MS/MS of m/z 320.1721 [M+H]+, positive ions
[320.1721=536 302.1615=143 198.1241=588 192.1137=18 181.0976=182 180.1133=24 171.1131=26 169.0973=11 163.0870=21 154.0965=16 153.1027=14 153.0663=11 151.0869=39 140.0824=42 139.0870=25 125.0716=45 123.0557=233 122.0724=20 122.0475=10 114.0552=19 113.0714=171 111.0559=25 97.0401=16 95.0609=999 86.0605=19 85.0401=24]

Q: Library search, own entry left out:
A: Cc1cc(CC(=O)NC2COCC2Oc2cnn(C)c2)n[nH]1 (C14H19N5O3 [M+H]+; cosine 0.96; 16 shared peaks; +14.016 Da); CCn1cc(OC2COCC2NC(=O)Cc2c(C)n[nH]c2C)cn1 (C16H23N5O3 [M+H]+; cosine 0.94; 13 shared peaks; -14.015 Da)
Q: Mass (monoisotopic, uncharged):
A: 319.1644
Q: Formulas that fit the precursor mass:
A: C15H21N5O3 (+1.2 ppm), C10H24F3N5OS (-1.7 ppm), C13H23F2N5S (+1.9 ppm), C12H22FN5O4 (-2.4 ppm), C15H24ClF2N3 (+6.7 ppm); 20 CHNOPSFCl formulas within 10 ppm
Q: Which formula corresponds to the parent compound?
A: C15H21N5O3
Q: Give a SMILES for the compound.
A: CCn1cc(OC2COCC2NC(=O)Cc2ccn(C)n2)cn1
Q: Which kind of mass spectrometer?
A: Bruker timsTOF Pro 2
Q: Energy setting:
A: 20/40/60 eV combined
Q: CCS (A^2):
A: 171.5
